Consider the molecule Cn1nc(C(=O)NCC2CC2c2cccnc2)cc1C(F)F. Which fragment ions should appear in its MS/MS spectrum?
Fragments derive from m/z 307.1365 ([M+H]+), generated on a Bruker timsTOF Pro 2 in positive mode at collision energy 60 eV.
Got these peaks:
strong (>30%): 117.0576 130.0655 [C9H8N+] 159.0370 [C6H5F2N2O+]
medium (5-30%): 77.0384 [C6H5+] 81.0443 [C4H5N2+] 89.0385 [C7H5+] 90.0463 91.0537 [C7H7+] 103.0546 [C8H7+] 115.0545 [C9H7+] 132.0804 [C9H10N+]
weak (<5%): 92.0496 [C6H6N+] 93.0572
